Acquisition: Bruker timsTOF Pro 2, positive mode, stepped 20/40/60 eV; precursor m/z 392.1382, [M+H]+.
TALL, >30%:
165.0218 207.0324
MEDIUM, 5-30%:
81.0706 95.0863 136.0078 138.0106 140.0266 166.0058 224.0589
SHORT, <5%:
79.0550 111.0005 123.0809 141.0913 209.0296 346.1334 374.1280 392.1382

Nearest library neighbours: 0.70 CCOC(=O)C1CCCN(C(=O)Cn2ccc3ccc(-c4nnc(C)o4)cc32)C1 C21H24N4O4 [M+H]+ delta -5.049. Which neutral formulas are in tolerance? C14H25ClF3N3O2S (+0.3 ppm), C17H21N5O4S (-1.3 ppm), C19H22ClN3O4 (+2.7 ppm); 123 CHNOPSFCl formulas within 10 ppm. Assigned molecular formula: C19H22ClN3O4. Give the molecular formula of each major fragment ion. 207.0324 C10H8ClN2O+, 166.0058 C8H5ClNO+, 165.0218 C8H6ClN2+. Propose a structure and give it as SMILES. Cc1nc(C(NC(=O)CC2CCC(C(=O)O)CC2)c2ccc(Cl)cc2)no1.
